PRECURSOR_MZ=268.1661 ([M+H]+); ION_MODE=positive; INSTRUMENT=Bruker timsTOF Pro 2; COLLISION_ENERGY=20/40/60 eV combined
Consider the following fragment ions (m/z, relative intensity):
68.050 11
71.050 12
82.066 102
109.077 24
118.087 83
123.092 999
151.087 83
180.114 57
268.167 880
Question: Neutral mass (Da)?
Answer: 267.1583
Question: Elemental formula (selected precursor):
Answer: C13H22N3O3+
Question: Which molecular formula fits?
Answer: C13H21N3O3
Question: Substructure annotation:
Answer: amide, alcohol, methoxy, pyrazole
Question: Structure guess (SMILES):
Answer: COCC1(O)CN(C(=O)Cc2c(C)nn(C)c2C)C1
